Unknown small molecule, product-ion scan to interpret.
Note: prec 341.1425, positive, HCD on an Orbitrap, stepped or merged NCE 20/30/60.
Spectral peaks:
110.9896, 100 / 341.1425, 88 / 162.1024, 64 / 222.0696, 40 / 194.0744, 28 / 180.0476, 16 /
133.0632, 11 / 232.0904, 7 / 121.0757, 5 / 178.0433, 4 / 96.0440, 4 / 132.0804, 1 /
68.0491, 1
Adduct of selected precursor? [M+H]+
Which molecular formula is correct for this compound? C18H20N4OS
Give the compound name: 3-{2-PROPYL-3H-IMIDAZO[4,5-B]PYRIDIN-3-YL}-1-(THIOPHENE-3-CARBONYL)PYRROLIDINE
Top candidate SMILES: O=C(c1ccsc1)N1CCC(n2c(CCC)nc3cccnc32)C1
